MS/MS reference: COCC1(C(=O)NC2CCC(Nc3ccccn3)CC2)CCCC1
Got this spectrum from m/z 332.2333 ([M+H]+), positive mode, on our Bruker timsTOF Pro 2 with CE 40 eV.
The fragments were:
78.034=29 C5H4N+;79.054=108 C6H7+;81.070=1000 C6H9+;83.085=51 C6H11+;95.061=267 C5H7N2+;113.097=409 C7H13O+;126.092=33 C7H12NO+;133.076=21 C8H9N2+;175.124=161 C11H15N2+;206.154=27 C13H20NO+;238.180=40 C14H24NO2+
Ion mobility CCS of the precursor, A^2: 180.1
